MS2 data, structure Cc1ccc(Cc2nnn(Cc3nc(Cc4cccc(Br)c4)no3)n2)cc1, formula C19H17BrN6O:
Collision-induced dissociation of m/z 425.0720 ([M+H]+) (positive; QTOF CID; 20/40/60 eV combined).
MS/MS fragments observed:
strong (>30%): 105.070 [C8H9+] 168.965 [C7H6Br+] 425.073 [C19H18BrN6O+]
medium (5-30%): 382.056 132.071 [C8H8N2+] 79.055 [C6H7+] 77.039 [C6H5+]
weak (<5%): 103.055 [C8H7+] 90.047 [C7H6+] 293.999 159.091 210.987 [C8H8BrN2+] 354.061 303.137 [C17H15N6+] 131.067
